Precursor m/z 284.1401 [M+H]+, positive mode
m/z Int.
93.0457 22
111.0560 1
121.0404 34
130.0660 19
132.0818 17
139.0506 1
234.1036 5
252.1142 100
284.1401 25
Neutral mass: 283.1321
From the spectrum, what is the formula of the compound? C16H17N3O2
Fragment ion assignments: 252.1142 C15H14N3O+, 132.0818 C9H10N+, 130.0660 C9H8N+, 121.0404 C6H5N2O+, 93.0457 C5H5N2+
Annotated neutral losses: CH4O (methanol) to 252.1142
Inferred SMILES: COC1Cc2ccccc2N(C(=O)c2cnc(C)cn2)C1
MS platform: Bruker timsTOF Pro 2
Collision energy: 20 eV
Collision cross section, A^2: 160.8
